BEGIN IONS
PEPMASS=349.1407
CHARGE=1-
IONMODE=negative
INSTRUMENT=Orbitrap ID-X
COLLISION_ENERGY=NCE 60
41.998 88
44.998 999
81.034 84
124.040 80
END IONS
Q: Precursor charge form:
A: [M+HCOO]-
Q: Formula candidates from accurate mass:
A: C16H20N2O4 (+0.6 ppm), C14H22F2N2OS (+1.3 ppm), C17H16N6 (-3.8 ppm), C14H25O5P (-4.8 ppm), C11H20F4N2O3 (+4.9 ppm); 16 CHNOPSFCl formulas within 5 ppm
Q: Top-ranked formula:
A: C16H20N2O4
Q: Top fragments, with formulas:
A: 81.034 C5H5O-, 41.998 CNO-
Q: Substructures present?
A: amide; furan
Q: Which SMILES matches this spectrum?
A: Cc1occc1C(=O)NCCCCNC(=O)c1ccoc1C
Q: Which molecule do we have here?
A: 2-methyl-N-{4-[(2-methyl-3-furoyl)amino]butyl}-3-furamide
